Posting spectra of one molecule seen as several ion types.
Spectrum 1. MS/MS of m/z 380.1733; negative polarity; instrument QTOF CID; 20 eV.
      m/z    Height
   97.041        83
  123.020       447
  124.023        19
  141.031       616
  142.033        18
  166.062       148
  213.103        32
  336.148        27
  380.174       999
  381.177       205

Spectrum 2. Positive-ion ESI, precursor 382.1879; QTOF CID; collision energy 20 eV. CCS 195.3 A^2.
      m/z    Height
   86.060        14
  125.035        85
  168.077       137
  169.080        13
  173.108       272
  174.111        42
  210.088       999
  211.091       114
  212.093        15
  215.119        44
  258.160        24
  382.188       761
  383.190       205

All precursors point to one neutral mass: 381.1806 from 380.1733 as [M-H]-; 381.1806 from 382.1879 as [M+H]+.
What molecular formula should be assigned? C20H23N5O3
Label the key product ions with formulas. from the [M+H]+ precursor, 215.119 C13H15N2O+, 210.088 C9H12N3O3+, 173.108 C11H13N2+, 168.077 C7H10N3O2+, 125.035 C5H5N2O2+
Compound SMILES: Cc1n[nH]c(C(=O)N2CCOCC2c2c(C)nn(-c3ccccc3)c2C)c1O
Exam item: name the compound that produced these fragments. 5-[3-(3,5-dimethyl-1-phenyl-1H-pyrazol-4-yl)morpholine-4-carbonyl]-3-methyl-1H-pyrazol-4-ol
